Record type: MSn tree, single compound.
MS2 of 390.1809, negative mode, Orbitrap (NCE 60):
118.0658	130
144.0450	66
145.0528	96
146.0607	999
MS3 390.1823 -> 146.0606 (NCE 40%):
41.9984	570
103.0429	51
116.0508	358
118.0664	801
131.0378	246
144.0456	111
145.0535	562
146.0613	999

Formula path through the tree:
C23H24N3O3- -(C14H16N2O2)-> C9H8NO-
1. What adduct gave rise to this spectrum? [M-H]-
2. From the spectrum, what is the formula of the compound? C23H25N3O3
3. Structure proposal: Cc1ccc(C(=O)N2CCC(NC(=O)Cc3ccc4c(c3)NC(=O)C4)CC2)cc1
